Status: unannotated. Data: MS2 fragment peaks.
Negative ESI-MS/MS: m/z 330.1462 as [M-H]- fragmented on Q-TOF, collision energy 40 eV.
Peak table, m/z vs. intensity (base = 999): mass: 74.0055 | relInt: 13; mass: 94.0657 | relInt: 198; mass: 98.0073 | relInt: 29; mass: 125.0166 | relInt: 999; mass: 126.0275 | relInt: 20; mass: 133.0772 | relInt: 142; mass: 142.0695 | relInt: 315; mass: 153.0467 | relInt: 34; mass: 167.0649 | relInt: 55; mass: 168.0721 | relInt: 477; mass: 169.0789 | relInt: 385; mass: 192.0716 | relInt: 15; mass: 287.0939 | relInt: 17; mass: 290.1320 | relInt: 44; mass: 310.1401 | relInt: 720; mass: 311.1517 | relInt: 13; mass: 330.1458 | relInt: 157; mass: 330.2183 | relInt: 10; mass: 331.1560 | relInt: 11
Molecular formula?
C15H23F2N3OS
Functional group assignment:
urea, thiazole
Structure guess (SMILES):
CC(C)Cc1nc(C)sc1NC(=O)N1CCCC(F)(F)CC1
State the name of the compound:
4,4-difluoro-N-[2-methyl-4-(2-methylpropyl)-1,3-thiazol-5-yl]azepane-1-carboxamide
